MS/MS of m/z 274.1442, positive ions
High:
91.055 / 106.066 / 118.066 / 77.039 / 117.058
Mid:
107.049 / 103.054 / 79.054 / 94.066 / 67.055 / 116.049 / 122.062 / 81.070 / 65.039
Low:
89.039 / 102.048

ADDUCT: [M+H]+
NEUTRAL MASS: 273.1365
FORMULA: C16H19NO3
FRAGMENTS: 118.066 C8H8N+; 117.058 C8H7N+; 106.066 C7H8N+; 91.055 C7H7+; 77.039 C6H5+
SMILES: O=C(O)CCc1ccc(NC(=O)CC2C=CCC2)cc1
INSTRUMENT: Bruker timsTOF Pro 2
COLLISION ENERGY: 60 eV
CCS: 169.1
